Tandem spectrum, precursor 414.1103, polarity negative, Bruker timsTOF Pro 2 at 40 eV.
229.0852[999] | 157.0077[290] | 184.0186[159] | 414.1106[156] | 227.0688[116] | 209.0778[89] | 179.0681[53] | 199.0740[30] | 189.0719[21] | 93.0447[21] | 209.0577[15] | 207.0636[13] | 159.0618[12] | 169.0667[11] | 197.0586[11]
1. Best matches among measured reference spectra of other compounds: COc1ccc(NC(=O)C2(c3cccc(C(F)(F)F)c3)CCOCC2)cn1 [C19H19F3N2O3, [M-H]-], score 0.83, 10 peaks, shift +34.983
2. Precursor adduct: [M-H]-
3. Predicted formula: C18H20F3N3O3S
4. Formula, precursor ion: C18H19F3N3O3S-
5. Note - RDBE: 9
6. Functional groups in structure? sulfonamide, benzene ring, pyridine, trifluoromethyl
7. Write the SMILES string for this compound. NS(=O)(=O)c1cccnc1NCC1(c2cccc(C(F)(F)F)c2)CCOCC1
